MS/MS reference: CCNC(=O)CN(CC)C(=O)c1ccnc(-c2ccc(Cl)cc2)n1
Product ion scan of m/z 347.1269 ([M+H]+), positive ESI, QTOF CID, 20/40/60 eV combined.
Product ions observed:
[189.0222] 1.00 / [274.0749] 0.57 / [302.0696] 0.20 / [162.0114] 0.14 / [138.0112] 0.13
CCS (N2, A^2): 181.0
